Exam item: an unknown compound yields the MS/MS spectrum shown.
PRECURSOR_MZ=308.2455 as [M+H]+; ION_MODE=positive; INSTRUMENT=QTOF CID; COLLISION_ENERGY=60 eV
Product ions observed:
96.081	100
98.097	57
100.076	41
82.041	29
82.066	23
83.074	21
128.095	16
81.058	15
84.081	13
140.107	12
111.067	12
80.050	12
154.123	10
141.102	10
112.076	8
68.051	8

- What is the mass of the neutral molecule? 307.2372
- Proposed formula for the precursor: C16H30N5O+
- Annotate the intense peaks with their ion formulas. 100.076 C5H10NO+; 98.097 C6H12N+; 96.081 C6H10N+; 82.066 C5H8N+; 82.041 C3H4N3+
- Fragment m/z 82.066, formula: C5H8N+
- The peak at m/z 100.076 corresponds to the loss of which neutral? C11H20N4
- Peaks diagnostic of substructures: 100.076 = methylene-morpholinium
- Formula: C16H29N5O
- What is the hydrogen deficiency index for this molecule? 5
- Which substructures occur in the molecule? tertiary amine, morpholine, pyrrolidine
- Structure, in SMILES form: CC1CN(Cc2ncnn2C(C)(C)C)CC1N1CCOCC1
